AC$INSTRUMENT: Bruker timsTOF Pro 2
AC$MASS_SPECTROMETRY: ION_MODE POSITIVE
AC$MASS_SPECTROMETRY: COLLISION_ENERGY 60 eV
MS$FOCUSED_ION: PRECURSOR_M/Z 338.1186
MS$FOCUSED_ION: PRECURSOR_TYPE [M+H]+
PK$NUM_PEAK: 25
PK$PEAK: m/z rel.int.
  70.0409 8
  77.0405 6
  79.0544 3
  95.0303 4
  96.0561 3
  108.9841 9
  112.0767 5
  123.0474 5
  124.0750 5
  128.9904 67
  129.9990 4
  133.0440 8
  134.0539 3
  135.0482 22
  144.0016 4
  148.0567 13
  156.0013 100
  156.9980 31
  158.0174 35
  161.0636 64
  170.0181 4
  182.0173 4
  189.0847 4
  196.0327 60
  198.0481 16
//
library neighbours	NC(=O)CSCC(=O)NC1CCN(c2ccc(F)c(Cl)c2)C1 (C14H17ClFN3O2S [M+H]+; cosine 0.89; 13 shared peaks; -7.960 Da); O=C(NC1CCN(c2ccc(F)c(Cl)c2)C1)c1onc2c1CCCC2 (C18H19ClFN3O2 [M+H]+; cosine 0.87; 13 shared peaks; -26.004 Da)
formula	C15H17ClFN5O
fragments	161.0636 C10H8FN+, 156.0013 C7H4ClFN+, 128.9904 C6H3ClF+
smiles	CC(C(=O)NC1CCN(c2ccc(F)c(Cl)c2)C1)n1cncn1
name	N-[1-(3-chloro-4-fluorophenyl)pyrrolidin-3-yl]-2-(1H-1,2,4-triazol-1-yl)propanamide
